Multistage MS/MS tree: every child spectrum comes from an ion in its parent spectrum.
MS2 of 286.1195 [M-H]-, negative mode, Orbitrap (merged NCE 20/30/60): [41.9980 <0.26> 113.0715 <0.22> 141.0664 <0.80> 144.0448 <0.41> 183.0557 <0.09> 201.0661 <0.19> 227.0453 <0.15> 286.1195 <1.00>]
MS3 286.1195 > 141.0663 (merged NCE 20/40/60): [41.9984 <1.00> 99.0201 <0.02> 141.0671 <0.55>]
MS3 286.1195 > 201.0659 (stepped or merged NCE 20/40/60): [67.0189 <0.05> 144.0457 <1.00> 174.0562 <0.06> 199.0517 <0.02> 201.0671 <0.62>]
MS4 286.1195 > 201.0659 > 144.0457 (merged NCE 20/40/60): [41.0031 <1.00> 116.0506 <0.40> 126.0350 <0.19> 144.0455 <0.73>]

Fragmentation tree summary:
C15H16N3O3- -(C9H7NO)-> C6H9N2O2-
C15H16N3O3- -(C4H7NO)-> C11H9N2O2- -(C2H3NO)-> C9H6NO-
Formula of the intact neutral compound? C15H17N3O3
Annotation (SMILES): CC(C)NC(=O)CNC(=O)c1ccnc(-c2ccco2)c1
